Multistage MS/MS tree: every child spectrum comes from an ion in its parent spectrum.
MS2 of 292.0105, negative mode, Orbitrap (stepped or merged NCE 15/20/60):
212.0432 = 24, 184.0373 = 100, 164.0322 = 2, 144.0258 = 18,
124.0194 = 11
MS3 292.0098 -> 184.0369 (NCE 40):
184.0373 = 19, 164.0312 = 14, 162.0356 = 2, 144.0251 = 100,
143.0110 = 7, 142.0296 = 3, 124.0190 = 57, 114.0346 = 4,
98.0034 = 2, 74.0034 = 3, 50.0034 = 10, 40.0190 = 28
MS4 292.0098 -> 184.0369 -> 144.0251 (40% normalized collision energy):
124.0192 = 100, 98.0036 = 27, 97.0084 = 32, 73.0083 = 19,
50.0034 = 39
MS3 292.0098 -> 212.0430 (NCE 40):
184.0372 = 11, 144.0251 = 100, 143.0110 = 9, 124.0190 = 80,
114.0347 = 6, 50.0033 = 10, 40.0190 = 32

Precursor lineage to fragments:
C10H6ClF3N3O2- -(CHClO2)-> C9H5F3N3-
Adduct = [M+Cl]-
Formula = C10H6F3N3O2
Smiles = O=C(O)c1cn(-c2cccc(C(F)(F)F)c2)nn1
